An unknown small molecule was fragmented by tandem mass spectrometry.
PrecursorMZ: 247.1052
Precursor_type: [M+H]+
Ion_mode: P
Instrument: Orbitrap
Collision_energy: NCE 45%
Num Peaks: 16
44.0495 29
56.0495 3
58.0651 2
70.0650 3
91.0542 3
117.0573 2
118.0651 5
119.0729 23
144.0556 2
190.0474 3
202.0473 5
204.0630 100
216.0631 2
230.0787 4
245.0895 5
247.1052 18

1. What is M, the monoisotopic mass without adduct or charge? 246.0980
2. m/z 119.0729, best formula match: C8H9N+
3. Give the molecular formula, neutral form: C11H13F3N2O
4. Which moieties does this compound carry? secondary amine; aniline nitrogen; benzene ring; piperazine; trifluoromethyl
5. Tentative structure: FC(F)(F)Oc1ccc(N2CCNCC2)cc1
